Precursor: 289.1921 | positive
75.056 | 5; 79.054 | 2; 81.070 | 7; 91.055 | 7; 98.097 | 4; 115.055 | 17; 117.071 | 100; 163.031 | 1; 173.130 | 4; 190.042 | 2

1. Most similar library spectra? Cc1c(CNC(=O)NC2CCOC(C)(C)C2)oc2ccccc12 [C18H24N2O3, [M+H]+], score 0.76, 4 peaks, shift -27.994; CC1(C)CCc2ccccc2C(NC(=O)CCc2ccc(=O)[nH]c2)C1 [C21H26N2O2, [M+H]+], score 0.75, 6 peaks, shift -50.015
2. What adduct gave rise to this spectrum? [M+H]+
3. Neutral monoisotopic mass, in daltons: 288.1838
4. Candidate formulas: C10H24N8S (+1.2 ppm), C17H24N2O2 (+3.6 ppm), C7H22F2N8O2 (+5.0 ppm), C14H28N2O2S (-8.1 ppm), C12H24F4N2O (+8.1 ppm); 12 CHNOPSFCl formulas within 10 ppm
5. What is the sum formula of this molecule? C17H24N2O2
6. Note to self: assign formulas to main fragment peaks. 117.071 C9H9+, 115.055 C9H7+, 91.055 C7H7+, 81.070 C6H9+, 75.056 C2H7N2O+
7. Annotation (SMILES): CN(C(=O)NC1CCC(O)CC1)C1CCc2ccccc21
8. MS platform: Bruker timsTOF Pro 2
9. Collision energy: 40 eV
